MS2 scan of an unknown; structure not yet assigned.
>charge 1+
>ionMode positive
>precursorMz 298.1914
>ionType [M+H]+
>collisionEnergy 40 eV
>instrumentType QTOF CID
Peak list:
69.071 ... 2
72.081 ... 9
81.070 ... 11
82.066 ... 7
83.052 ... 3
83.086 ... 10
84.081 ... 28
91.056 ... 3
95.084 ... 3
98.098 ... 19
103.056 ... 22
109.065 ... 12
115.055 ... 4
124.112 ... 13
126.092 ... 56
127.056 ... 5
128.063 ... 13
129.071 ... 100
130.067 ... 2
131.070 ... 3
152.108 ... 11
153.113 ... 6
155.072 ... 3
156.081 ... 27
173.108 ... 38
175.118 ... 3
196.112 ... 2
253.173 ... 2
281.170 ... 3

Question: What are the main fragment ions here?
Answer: 173.108 C11H13N2+; 129.071 C10H9+; 126.092 C7H12NO+
Question: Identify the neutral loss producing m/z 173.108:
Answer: C7H11NO
Question: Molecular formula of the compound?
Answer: C18H23N3O
Question: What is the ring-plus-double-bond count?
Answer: 9
Question: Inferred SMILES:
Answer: CC1(C)NC(=O)CCC1NC1CC(C#N)(c2ccccc2)C1
